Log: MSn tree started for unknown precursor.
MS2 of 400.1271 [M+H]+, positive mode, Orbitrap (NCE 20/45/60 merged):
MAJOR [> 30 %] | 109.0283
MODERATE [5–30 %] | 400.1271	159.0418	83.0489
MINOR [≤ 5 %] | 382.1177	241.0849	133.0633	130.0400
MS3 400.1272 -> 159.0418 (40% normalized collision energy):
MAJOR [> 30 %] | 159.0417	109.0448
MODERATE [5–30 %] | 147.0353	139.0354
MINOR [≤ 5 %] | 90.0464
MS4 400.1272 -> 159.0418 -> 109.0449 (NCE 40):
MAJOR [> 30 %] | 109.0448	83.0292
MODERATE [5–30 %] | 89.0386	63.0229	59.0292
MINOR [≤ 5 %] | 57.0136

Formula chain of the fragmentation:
C21H17F3N3O2+ -(C13H11N3O2)-> C8H6F3+ -(CF2)-> C7H6F+
FORMULA: C21H16F3N3O2
SMILES: c1coc(C)c1C(=O)Nc1nn(Cc2ccc(C(F)(F)F)cc2)c2ccccc12
NAME: NP-G2-044
